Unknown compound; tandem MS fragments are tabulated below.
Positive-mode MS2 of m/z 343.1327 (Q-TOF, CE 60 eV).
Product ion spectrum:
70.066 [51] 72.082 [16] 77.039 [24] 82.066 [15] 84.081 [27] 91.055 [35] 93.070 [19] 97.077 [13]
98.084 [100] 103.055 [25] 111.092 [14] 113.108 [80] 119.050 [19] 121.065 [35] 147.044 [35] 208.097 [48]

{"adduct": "[M+H]+", "formula": "C15H22N2O5S", "smiles": "CC1CN(CCOc2cccc(C(=O)O)c2)CCN1S(C)(=O)=O"}
